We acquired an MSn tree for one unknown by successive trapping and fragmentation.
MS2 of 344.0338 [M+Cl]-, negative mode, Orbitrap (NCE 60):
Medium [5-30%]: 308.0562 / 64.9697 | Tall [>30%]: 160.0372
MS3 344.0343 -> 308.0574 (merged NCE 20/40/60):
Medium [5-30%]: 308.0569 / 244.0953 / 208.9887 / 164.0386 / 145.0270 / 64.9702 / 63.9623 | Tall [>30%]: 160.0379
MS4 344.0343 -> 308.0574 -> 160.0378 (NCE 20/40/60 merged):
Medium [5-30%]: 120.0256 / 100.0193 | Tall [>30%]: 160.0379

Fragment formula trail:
C12H14ClF3NO3S- -(ClH)-> C12H13F3NO3S-
Q: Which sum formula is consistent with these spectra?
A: C12H14F3NO3S
Q: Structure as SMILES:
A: O=S(=O)(NCC1CCCO1)c1cccc(C(F)(F)F)c1
